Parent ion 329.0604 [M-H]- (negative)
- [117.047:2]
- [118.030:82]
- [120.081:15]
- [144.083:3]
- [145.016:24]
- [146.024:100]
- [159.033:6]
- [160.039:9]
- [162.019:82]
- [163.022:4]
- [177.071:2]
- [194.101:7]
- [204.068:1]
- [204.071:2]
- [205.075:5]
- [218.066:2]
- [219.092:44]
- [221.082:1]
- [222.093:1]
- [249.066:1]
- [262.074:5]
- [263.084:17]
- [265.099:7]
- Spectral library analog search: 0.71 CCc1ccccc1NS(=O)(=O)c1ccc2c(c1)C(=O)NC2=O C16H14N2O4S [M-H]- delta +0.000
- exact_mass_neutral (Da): 330.0674
- Formula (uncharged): C16H14N2O4S
- Give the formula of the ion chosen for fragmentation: C16H13N2O4S-
- Which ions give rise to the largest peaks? 146.024 C8H4NO2-, 145.016 C8H3NO2-, 120.081 C8H10N-, 118.030 C7H4NO-
- Suggested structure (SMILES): Cc1ccc(C)c(NS(=O)(=O)c2ccc3c(c2)C(=O)NC3=O)c1
- Which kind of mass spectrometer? Bruker timsTOF Pro 2
- CE: 60 eV
- Collision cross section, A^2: 174.1
